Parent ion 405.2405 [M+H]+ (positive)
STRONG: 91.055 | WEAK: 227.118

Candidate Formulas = C23H28N6O (+1.9 ppm), C23H33FN2OS (+8.6 ppm), C22H35ClF2O2 (+9.5 ppm); 66 CHNOPSFCl formulas within 10 ppm
Formula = C23H28N6O
Diagnostic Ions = 91.055 = benzyl/tropylium
Smiles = n1cccnc1N1CCC(NC(=O)c2cnn(Cc3ccccc3)c2C(C)C)CC1
Instrument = Bruker timsTOF Pro 2
Collision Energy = 60 eV
Ccs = 201.7
